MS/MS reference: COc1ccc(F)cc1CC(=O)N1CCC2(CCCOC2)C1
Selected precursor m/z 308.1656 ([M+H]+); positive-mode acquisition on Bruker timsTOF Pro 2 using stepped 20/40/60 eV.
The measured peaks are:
- large: 109.0457 / 139.0562 / 142.1234 / 308.1666
- small: 83.0304 / 111.0612
